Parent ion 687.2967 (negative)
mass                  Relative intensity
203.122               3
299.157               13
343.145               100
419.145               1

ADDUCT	[2M-H]-
NEUTRAL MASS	344.1536
FORMULA	C19H21FN2O3
SMILES	O=C(O)C1CC2CCCCC2N1Cc1coc(-c2cccc(F)c2)n1
INSTRUMENT	Bruker timsTOF Pro 2
COLLISION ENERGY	20/40/60 eV combined
CCS	253.5
